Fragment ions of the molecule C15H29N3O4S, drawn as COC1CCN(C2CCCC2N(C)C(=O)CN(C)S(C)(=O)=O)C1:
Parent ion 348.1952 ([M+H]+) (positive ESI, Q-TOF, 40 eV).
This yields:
167.1185;100 [C9H15N2O+] 247.1115;84 [C10H19N2O3S+] 122.0275;47 [C3H8NO2S+] 98.0969;19 [C6H12N+] 126.0917;11 [C7H12NO+] 139.0997;8 [C8H13NO+] 249.1077;7 101.0711;6 [C4H9N2O+] 181.0641;4 [C5H13N2O3S+] 67.0543;4 [C5H7+] 124.0234;2 140.0384;2
CCS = 172.9
